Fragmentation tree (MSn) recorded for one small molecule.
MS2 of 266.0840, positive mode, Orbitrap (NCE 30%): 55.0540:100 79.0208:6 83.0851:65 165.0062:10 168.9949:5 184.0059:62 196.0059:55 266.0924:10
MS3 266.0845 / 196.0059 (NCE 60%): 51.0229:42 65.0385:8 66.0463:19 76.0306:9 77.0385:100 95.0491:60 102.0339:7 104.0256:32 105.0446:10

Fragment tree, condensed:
C13H16NO3S+, minus C5H10 gives C8H6NO3S+
{"adduct": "[M+H-H2O]+", "formula": "C13H17NO4S", "smiles": "CC1CCCCN1S(=O)(=O)c1ccccc1C(=O)O"}
